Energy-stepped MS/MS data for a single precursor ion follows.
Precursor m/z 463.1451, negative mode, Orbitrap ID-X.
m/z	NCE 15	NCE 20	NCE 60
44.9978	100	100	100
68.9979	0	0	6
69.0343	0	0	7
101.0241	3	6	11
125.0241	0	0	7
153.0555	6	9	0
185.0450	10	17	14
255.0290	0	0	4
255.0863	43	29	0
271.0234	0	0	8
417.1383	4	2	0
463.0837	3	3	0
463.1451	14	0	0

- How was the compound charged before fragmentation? [M+HCOO]-
- For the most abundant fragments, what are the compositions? 255.0863 C12H15O6-; 185.0450 C8H9O5-; 101.0241 C4H5O3-; 44.9978 CHO2-
- Give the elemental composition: C18H26O11
- Structure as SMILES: CC=C1C(OC2OC(CO)C(O)C(O)C2O)OC=C(C(=O)OC)C1CC(=O)OC
- So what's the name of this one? oleoside dimethyl ester
- List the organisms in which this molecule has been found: Fraxinus excelsior, Ligustrum lucidum, Olea europaea, among others
